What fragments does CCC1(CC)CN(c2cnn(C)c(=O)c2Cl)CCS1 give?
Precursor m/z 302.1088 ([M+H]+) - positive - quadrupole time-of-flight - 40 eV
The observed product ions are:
172.028(100%) <C6H7ClN3O+>,218.015(28%) <C7H9ClN3OS+>,189.984(19%),186.043(14%) <C7H9ClN3O+>,158.025(10%),302.109(10%) <C13H21ClN3OS+>,160.027(8%) <C5H7ClN3O+>,115.058(6%) <C6H11S+>
CCS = 165.3
